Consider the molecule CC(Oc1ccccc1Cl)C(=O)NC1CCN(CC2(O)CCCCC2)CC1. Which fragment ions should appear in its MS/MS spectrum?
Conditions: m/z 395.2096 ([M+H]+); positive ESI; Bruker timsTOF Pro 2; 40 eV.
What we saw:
82.065 158 C5H8N+
84.081 173 C5H10N+
95.086 223 C7H11+
125.084 168 C7H11NO+
126.128 189 C8H16N+
138.128 364 C9H16N+
139.100 143 C8H13NO+
167.118 247 C9H15N2O+
169.135 203 C9H17N2O+
176.144 147 C12H18N+
177.152 999 C12H19N+
178.159 501 C12H20N+
193.171 461 C12H21N2+
196.170 235 C12H22NO+
250.204 216 C15H26N2O+
252.079 241 C13H15ClNO2+
266.095 116 C14H17ClNO2+
283.120 104 C14H20ClN2O2+
377.199 883 C21H30ClN2O2+
CCS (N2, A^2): 197.3
